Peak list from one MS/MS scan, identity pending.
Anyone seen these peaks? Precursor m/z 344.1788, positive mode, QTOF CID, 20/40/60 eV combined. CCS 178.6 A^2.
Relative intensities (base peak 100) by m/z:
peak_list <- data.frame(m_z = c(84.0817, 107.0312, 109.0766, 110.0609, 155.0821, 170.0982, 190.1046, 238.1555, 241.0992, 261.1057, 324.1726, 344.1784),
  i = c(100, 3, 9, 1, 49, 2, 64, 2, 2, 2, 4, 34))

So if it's [M+H]+, the molecule itself is 344.1788 - 1.0073 = 343.1715 Da.
A 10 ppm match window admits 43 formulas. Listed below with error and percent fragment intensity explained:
C9H23F2N9OS +0.3 ppm, 100%
C17H27FNO3P +0.8 ppm, 100%
C16H23F2N3O3 +2.3 ppm, 100%
C12H22FN9S +3.6 ppm, 100%
C9H20F3N9O2 +6.8 ppm, 99%
Same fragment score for C16H23F2N3O3 and C12H22FN9S; reported formula C16H23F2N3O3 (error +2.3 ppm, RDBE 6).
Taking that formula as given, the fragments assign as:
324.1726 C16H23FN3O3+, loss of hydrogen fluoride (FH)
190.1046 C9H14F2NO+, loss of C7H10N2O2
109.0766 C6H9N2+, loss of C10H15F2NO3
84.0817 C5H10N+, loss of C11H14F2N2O3; tetrahydropyridinium (piperidine type)
Result: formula C16H23F2N3O3, SMILES CC(F)(F)CC(=O)N1CCCCC1c1nnc(C2CCOCC2)o1
